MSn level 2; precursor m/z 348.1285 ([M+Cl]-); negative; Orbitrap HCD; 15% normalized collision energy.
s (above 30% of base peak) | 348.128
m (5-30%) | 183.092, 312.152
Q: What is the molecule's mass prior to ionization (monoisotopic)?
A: 313.1590
Q: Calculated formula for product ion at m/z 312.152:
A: C18H19FN3O-
Q: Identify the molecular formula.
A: C18H20FN3O
Q: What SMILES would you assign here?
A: Cc1cc(NC(=O)NC2CC(C)(F)C2)ccc1-c1ccncc1
